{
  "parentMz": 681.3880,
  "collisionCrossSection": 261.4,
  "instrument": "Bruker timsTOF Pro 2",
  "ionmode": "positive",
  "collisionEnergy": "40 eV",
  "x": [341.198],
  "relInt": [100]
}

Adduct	[2M+H]+
Formula	C19H24N4O2
Fragments	341.198 C19H25N4O2+
Rdbe	10
